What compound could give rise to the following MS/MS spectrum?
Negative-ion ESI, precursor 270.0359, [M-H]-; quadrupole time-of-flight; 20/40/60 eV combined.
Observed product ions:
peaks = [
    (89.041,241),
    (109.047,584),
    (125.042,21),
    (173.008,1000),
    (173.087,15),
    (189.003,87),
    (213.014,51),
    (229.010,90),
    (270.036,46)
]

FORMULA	C10H10FN3O3S
SMILES	Cc1nonc1NS(=O)(=O)c1cccc(F)c1C
